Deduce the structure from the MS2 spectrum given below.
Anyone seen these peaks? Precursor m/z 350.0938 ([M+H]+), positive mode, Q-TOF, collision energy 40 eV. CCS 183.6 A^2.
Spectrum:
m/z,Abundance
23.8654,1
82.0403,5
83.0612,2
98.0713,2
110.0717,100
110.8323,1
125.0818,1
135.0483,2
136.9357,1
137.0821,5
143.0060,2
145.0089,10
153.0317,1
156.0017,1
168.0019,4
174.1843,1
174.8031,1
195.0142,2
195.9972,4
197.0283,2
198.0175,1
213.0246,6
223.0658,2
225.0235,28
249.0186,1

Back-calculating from [M+H]+, 350.0938 - 1.0073 yields a neutral mass of 349.0865 Da.
Formula: C14H13ClFN7O, +3.2 ppm, RDBE 11 (one of 101 candidates at 10 ppm).
Given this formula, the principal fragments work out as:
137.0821 C6H9N4+, loss of C8H5ClFN3O
110.0717 C5H8N3+, loss of C9H6ClFN4O
82.0403 C3H4N3+, loss of C11H10ClFN4O
Observed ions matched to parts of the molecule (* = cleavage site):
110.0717 *CCc1ncnn1C
82.0403 *c1ncnn1C
ID: Cn1ncnc1CCNC(=O)c1cn(-c2cccc(Cl)c2F)nn1  FORMULA: C14H13ClFN7O
